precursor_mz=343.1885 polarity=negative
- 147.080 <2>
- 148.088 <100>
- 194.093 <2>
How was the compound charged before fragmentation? [M-H]-. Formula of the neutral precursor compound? C17H24N6O2. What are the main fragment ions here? 148.088 C8H10N3-. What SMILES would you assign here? Cc1nn(C)c(C)c1C(=O)NCC1CCC(c2nc(C3CC3)n[nH]2)O1. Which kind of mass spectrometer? Bruker timsTOF Pro 2. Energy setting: 40 eV. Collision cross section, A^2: 193.3.
